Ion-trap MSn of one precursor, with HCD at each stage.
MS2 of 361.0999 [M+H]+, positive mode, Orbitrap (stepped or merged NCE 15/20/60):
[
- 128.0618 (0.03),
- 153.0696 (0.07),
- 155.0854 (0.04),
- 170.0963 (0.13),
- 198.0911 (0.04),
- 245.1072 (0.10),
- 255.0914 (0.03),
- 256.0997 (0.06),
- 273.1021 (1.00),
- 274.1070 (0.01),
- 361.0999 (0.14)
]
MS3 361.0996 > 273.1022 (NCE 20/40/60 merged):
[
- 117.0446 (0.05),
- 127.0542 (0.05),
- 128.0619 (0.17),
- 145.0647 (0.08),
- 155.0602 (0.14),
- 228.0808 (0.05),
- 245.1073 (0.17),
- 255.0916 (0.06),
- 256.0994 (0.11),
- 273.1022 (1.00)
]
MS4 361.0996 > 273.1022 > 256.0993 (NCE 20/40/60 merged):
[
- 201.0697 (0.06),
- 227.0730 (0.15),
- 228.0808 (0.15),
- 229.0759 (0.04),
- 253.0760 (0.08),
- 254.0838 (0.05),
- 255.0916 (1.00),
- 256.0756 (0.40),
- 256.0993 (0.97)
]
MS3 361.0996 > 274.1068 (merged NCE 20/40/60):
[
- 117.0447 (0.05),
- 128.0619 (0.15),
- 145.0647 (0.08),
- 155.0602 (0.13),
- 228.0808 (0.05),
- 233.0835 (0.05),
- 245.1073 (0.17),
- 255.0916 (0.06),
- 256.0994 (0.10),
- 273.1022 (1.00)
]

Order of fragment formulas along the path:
C21H17N2O2S+ -(C3H4OS)-> C18H13N2O+ -(HO)-> C18H12N2+
Q: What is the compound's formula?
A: C21H16N2O2S
Q: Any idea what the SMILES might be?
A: c12ccccc1cc(N1C(=O)C(C)SC13C(=O)Nc1ccccc13)cc2
